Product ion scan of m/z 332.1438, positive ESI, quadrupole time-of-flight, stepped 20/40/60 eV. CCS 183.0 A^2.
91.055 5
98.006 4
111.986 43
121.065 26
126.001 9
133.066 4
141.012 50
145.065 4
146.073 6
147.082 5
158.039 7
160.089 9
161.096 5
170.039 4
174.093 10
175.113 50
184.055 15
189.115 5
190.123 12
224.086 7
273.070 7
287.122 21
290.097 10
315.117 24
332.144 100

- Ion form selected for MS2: [M+H]+
- What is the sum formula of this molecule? C17H21N3O2S
- What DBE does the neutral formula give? 9
- functional_groups: amide, methoxy, primary amine, benzene ring, pyrrolidine, thiazole
- Structure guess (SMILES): COc1ccc(C2CC(C)N(C(=O)c3csc(CN)n3)C2)cc1
- Name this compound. 1-{4-[4-(4-methoxyphenyl)-2-methylpyrrolidine-1-carbonyl]-1,3-thiazol-2-yl}methanamine
